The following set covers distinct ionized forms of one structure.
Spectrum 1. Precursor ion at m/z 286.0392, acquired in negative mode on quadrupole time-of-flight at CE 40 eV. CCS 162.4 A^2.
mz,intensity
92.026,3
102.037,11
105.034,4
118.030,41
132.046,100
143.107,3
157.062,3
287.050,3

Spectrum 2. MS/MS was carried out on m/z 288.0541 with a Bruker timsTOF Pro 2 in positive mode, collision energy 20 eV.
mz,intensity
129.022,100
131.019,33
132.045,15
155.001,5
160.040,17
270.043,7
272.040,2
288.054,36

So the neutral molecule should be 287.0465 from 286.0392 as [M-H]-, 287.0468 from 288.0541 as [M+H]+.
Top-ranked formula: C14H10ClN3O2. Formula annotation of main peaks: from the [M+H]+ precursor, 270.043 C14H9ClN3O+; 160.040 C9H6NO2+; 155.001 C6H4ClN2O+; 132.045 C8H6NO+; 129.022 C5H6ClN2+. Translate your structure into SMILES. O=C(Cc1noc2ccccc12)Nc1ccc(Cl)cn1. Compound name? 2-(1,2-benzoxazol-3-yl)-N-(5-chloropyridin-2-yl)acetamide.
